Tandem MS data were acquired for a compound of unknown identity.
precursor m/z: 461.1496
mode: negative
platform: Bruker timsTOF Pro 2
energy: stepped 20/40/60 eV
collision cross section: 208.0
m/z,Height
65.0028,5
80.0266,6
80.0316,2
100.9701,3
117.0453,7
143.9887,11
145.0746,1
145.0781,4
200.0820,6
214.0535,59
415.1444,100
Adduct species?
[M+HCOO]-
Neutral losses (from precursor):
CH2O2 (formic acid from the adduct) to 415.1444
Molecular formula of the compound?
C20H24N4O4S
How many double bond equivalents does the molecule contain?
11
Can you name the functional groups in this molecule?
amide; sulfonamide; benzene ring; pyrrolidine; furan; imidazole
Which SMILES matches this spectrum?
CCn1c(CNC(=O)c2cc(S(=O)(=O)N3CCCC3)c(C)o2)nc2ccccc21
